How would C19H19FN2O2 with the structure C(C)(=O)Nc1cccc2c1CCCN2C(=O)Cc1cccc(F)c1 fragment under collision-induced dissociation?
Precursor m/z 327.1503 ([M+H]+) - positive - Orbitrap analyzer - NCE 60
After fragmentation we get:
| ProductMz | I(rel) | Ion |
| ----- | ----- | ----- |
| 93.0569 | 2 | C6H7N+ |
| 109.0444 | 74 | C7H6F+ |
| 117.0569 | 2 | C8H7N+ |
| 121.0756 | 86 | C7H9N2+ |
| 122.0596 | 37 |  |
| 132.0804 | 16 | C9H10N+ |
| 147.0914 | 3 | C9H11N2+ |
| 149.1069 | 100 | C9H13N2+ |
| 150.0909 | 29 | C9H12NO+ |
| 163.0862 | 42 | C9H11N2O+ |
| 173.1070 | 4 | C11H13N2+ |
| 191.1177 | 5 | C11H15N2O+ |
